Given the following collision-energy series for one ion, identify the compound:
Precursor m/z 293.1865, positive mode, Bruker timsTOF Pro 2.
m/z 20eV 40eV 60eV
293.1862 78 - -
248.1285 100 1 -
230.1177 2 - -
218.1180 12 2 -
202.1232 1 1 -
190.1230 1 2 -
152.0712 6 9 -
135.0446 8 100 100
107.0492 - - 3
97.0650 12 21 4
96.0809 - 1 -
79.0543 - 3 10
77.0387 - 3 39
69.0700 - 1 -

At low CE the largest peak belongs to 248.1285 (C14H18NO3+); by high CE, 135.0446 (C8H7O2+) is largest.
- Ion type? [M+H]+
- MS2 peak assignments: 248.1285 C14H18NO3+; 218.1180 C13H16NO2+; 135.0446 C8H7O2+; 97.0650 C6H9O+; 79.0543 C6H7+; 77.0387 C6H5+
- Proposed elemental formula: C16H24N2O3
- Structural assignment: c12coc(C(=O)NCC3(N(C)C)CCOCC3)c1CCC2
- Title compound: N-{[4-(dimethylamino)oxan-4-yl]methyl}-4H,5H,6H-cyclopenta[c]furan-1-carboxamide
